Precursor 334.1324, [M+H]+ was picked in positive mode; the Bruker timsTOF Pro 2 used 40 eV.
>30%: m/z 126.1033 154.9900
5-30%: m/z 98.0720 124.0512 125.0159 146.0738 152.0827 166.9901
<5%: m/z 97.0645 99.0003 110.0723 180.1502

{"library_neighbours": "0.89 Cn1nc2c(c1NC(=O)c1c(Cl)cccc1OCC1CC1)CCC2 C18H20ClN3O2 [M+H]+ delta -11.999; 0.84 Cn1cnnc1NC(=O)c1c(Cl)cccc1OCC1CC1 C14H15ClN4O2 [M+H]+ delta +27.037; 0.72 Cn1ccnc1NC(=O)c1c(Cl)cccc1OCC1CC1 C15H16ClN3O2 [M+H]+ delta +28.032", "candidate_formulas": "C17H20ClN3O2 (+2.2 ppm), C13H24N3O3PS (-7.4 ppm), C14H21ClF5N (-9.4 ppm); 59 CHNOPSFCl formulas within 10 ppm", "formula": "C17H20ClN3O2", "diagnostic_ions": "125.0159 = chlorobenzyl", "rdbe": "9", "smiles": "CCn1ncc(C)c1NC(=O)c1c(Cl)cccc1OCC1CC1", "name": "2-chloro-6-(cyclopropylmethoxy)-N-(1-ethyl-4-methyl-1H-pyrazol-5-yl)benzamide"}
